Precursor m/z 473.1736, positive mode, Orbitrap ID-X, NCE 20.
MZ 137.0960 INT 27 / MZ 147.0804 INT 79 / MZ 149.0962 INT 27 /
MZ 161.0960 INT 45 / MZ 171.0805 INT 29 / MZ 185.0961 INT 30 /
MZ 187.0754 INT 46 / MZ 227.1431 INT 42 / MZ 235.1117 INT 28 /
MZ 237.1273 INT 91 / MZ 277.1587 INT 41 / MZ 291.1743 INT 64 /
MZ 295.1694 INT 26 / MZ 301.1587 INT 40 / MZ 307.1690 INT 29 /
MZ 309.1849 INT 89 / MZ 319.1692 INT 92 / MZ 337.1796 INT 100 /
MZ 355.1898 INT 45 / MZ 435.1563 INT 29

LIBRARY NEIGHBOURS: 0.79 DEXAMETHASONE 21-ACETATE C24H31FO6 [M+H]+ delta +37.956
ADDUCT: [M+H]+
FORMULA: C22H30FO8P
FRAGMENTS: 355.1898 C22H27O4+, 337.1796 C22H25O3+, 319.1692 C22H23O2+, 309.1849 C21H25O2+, 237.1273 C17H17O+, 187.0754 C12H11O2+, 161.0960 C11H13O+, 147.0804 C10H11O+
CLASS: Pregnane steroids
SMILES: CC1CC2C3CCC4=CC(=O)C=CC4(C)C3(F)C(O)CC2(C)C1(O)C(=O)COP(=O)(O)O
